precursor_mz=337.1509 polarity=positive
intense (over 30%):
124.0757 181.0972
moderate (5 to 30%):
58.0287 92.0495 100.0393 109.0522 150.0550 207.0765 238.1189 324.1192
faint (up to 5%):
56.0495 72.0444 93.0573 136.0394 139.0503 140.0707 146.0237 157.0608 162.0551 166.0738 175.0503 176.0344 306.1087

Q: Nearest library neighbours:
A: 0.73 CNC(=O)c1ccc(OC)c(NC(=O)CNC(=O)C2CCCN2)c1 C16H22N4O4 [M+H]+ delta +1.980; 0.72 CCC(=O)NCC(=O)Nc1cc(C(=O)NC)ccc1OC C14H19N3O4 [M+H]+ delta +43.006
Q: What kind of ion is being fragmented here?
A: [M+H]+
Q: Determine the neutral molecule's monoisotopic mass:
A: 336.1434
Q: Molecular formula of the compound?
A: C15H20N4O5
Q: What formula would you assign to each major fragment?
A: 238.1189 C11H16N3O3+, 207.0765 C10H11N2O3+, 181.0972 C9H13N2O2+, 150.0550 C8H8NO2+, 124.0757 C7H10NO+, 100.0393 C4H6NO2+, 92.0495 C6H6N+, 58.0287 C2H4NO+
Q: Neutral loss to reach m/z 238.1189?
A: C4H5NO2
Q: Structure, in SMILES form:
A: CNC(=O)c1ccc(OC)c(NC(=O)CNC(=O)CNC(C)=O)c1
Q: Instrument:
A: Orbitrap ID-X
Q: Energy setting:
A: merged NCE 15/20/60
